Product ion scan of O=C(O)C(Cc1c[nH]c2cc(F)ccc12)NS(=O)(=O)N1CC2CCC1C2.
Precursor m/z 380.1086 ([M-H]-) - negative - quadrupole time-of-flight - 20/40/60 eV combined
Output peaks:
moz:146.0408 I:8 ion:C9H5FN-
moz:148.0564 I:11 ion:C9H7FN-
moz:173.0517 I:11 ion:C10H6FN2-
moz:175.0678 I:100 ion:C10H8FN2-
moz:239.0287 I:16
moz:255.0239 I:6
moz:283.0195 I:49 ion:C11H8FN2O4S-
moz:380.1083 I:19 ion:C17H19FN3O4S-
